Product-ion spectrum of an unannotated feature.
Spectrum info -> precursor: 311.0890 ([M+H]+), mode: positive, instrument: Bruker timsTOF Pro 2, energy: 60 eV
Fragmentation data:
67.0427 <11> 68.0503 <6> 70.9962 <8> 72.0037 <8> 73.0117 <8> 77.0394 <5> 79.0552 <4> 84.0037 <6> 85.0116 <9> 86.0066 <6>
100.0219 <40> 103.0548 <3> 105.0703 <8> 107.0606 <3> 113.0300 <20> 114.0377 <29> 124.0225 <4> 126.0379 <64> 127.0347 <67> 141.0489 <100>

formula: C14H18N2O2S2
smiles: Cc1ccc(C)c(S(=O)(=O)NCc2sc(C)nc2C)c1
name: N-[(2,4-dimethyl-1,3-thiazol-5-yl)methyl]-2,5-dimethylbenzene-1-sulfonamide
